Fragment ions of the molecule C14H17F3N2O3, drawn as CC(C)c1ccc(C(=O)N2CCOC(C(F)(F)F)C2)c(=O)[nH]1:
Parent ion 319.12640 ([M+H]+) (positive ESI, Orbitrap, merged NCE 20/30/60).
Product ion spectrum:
81.06958 3
91.05393 4
93.05706 2
93.06958 6
96.08048 3
108.08051 5
121.05199 3
136.07546 10
164.07065 7
167.05758 5
182.08119 100
319.12680 6
